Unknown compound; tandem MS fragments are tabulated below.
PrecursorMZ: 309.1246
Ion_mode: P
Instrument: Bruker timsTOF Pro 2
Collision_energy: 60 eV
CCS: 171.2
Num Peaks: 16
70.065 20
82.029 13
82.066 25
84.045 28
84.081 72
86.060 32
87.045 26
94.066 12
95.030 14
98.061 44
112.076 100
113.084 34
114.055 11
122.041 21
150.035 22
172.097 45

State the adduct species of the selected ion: [M+H]+. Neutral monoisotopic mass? 308.1172. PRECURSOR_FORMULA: C15H18FN2O4+. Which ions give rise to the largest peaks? 172.097 C8H14NO3+; 113.084 C6H11NO+; 112.076 C6H10NO+; 98.061 C5H8NO+; 87.045 C4H7O2+; 86.060 C4H8NO+; 84.081 C5H10N+; 84.045 C4H6NO+. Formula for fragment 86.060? C4H8NO+. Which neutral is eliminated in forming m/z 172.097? C7H4FNO. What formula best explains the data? C15H17FN2O4. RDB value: 8. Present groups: ester, methoxy, tertiary amine, benzene ring, morpholine, aryl fluoride. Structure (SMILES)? COC(=O)C1CN(Cc2nc3cc(F)ccc3o2)CC(C)O1.
